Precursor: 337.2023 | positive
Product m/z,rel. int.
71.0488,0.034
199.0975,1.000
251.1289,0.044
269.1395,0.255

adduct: [M+H]+
candidate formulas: C20H24N4O (0.0 ppm), C19H28O5 (+4.0 ppm), C18H29N2O2P (-4.9 ppm); 14 CHNOPSFCl formulas within 5 ppm
formula: C20H24N4O
class: Quinolines and derivatives / Aminoquinolines and derivatives
smiles: CCCc1nc(-c2cc3ccc(C)cc3nc2NC2CCCC2)no1
instrument: Orbitrap ID-X
collision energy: NCE 45%
